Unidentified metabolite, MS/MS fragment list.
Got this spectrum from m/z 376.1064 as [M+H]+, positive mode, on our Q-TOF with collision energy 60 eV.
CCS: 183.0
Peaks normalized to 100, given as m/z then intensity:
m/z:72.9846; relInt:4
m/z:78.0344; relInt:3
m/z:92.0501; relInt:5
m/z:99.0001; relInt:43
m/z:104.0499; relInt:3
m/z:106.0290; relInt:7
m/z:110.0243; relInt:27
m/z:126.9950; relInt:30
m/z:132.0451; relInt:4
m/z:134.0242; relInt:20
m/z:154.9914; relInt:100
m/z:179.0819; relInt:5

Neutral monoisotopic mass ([M+H]+): 376.1064 - 1.0073 = 375.0991 Da
127 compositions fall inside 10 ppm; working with C18H18ClN3O4 (+1.4 ppm; RDBE 11).
MS2 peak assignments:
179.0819 C9H11N2O2+, loss of C9H8ClNO2
154.9914 C7H4ClO2+, loss of C11H15N3O2
134.0242 C7H4NO2+, loss of C11H15ClN2O2
126.9950 C6H4ClO+, loss of C12H15N3O3
110.0243 C5H4NO2+, loss of C13H15ClN2O2
106.0290 C6H4NO+, loss of C12H15ClN2O3
99.0001 C5H4Cl+, loss of C13H15N3O4
Matched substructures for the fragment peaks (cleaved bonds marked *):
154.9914 *C(=O)c1ccc(O)c(Cl)c1
126.9950 *c1ccc(O)c(Cl)c1
106.0290 *C(=O)N1CC2CC1C2*
The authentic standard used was 5-[2-(3-chloro-4-hydroxybenzoyl)-2-azabicyclo[2.1.1]hexan-5-yl]-N,N-dimethyl-1,3-oxazole-4-carboxamide, C18H18ClN3O4, SMILES CN(C)C(=O)c1ncoc1C1C2CC1N(C(=O)c1ccc(O)c(Cl)c1)C2.
